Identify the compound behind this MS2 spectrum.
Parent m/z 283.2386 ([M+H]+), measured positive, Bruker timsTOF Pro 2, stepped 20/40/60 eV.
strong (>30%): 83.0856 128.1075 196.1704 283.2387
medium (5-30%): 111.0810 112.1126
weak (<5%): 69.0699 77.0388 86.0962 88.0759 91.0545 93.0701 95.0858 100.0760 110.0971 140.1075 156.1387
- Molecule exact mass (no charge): 282.2307
- Precursor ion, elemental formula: C16H31N2O2+
- Chemical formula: C16H30N2O2
- Note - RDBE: 3
- Structural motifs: amide; tertiary amine; morpholine
- Give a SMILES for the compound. CC(C)C(CNC(=O)C1CCCCC1)N1CCOCC1
